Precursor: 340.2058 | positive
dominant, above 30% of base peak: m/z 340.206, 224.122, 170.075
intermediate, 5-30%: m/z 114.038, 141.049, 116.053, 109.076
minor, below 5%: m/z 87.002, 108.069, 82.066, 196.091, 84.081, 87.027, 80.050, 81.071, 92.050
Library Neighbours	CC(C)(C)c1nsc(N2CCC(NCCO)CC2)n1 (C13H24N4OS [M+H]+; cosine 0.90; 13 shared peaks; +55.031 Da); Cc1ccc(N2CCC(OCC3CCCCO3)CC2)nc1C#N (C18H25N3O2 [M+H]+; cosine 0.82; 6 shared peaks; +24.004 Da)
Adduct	[M+H]+
Formula	C17H29N3O2S
Fragments	224.122 C11H18N3S+; 170.075 C7H12N3S+; 141.049 C6H9N2S+; 87.002 C2H3N2S+
Smiles	CC(C)Cc1nsc(N2CCC(OCC3CCCCO3)CC2)n1
Instrument	Bruker timsTOF Pro 2
Collision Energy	stepped 20/40/60 eV
Ccs	183.1
